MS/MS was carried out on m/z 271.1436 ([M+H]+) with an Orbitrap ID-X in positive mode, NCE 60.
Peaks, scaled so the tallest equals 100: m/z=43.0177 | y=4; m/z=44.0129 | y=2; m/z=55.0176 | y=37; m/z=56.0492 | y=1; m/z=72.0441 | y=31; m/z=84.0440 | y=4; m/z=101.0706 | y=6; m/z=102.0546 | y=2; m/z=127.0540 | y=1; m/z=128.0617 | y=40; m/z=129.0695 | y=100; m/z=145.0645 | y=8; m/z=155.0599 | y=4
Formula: C16H18N2O2. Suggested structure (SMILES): CC(=O)N1CC(C(=O)N2C3CCC2c2ccccc23)C1.
